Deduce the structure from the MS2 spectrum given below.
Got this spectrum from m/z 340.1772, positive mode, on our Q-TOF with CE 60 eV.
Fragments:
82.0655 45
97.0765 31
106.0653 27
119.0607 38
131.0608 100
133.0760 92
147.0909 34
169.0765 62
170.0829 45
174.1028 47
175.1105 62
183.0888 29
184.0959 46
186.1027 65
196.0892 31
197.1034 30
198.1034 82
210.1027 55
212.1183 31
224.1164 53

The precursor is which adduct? [M+H]+
Which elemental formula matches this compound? C18H21N5O2
What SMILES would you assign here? NC(=O)c1cc(N2CCN(CC(=O)Nc3ccccc3)CC2)ccn1
